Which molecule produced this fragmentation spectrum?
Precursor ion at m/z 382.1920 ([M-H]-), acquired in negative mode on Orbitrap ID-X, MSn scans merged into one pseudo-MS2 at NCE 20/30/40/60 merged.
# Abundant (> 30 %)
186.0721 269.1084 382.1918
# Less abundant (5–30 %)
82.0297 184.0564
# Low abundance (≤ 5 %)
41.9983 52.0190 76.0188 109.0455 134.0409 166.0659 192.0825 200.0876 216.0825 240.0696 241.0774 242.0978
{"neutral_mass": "383.2009", "precursor_ion": "C22H25FN3O2-", "fragments": "186.0721 C12H9FN-, 184.0564 C12H7FN-, 82.0297 C4H4NO-", "formula": "C22H26FN3O2", "rdbe": "11", "class": "Phenylpyridines", "groups": "amide, benzene ring, pyridine, aryl fluoride", "smiles": "Cc1c(F)cc(C(=O)NC2CC2)cc1-c1ccc(C(=O)NCC(C)(C)C)cn1", "name": "Losmapimod"}
